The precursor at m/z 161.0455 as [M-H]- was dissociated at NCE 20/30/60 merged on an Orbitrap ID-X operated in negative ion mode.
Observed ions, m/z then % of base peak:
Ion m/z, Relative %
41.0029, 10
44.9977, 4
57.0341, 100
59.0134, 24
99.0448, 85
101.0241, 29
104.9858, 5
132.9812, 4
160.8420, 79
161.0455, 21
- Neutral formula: C6H10O5
- What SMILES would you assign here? O=C(O)CC(C)(O)CC(=O)O
- Identity: Meglutol
